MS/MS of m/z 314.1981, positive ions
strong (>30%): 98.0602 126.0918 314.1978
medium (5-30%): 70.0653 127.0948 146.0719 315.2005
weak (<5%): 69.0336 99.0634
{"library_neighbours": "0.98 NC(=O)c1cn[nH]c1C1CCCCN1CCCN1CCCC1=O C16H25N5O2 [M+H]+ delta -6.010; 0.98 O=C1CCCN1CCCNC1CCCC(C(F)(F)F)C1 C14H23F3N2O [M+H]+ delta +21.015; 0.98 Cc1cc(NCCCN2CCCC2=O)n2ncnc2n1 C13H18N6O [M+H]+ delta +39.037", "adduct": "[M+H]+", "formula": "C17H23N5O", "fragments": "126.0918 C7H12NO+; 98.0602 C5H8NO+; 70.0653 C4H8N+", "diagnostic_ions": "70.0653 = pyrrolinium (proline/pyrrolidine immonium)", "groups": "lactam; tertiary amine; nitrile; pyridine; piperazine", "smiles": "N#Cc1ccnc(N2CCN(CCCN3CCCC3=O)CC2)c1", "instrument": "Bruker timsTOF Pro 2", "collision_energy": "20/40/60 eV combined", "ccs": "180.5"}
